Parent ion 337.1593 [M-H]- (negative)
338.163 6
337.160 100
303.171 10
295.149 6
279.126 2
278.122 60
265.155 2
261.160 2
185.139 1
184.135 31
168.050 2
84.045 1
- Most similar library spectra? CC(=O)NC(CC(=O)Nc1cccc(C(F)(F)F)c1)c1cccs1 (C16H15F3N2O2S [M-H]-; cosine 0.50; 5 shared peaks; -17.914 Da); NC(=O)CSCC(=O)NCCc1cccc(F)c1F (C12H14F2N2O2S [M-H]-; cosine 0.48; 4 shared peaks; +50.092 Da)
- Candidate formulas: C17H26N2O3S (+0.5 ppm), C15H31O4PS (-4.4 ppm), C14H25ClF2N4O (-5.7 ppm), C15H25F3N2OS (+7.7 ppm); 42 CHNOPSFCl formulas within 10 ppm
- Elemental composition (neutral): C17H26N2O3S
- Best-matching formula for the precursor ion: C17H25N2O3S-
- Product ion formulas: 295.149 C15H23N2O2S-; 278.122 C15H20NO2S-; 184.135 C10H18NO2-
- Enter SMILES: CC(=O)NC(CC(=O)NCC1CC(C)OC(C)C1)c1cccs1
- Instrument: Bruker timsTOF Pro 2
- Which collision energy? 20 eV
- Collision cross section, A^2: 194.1
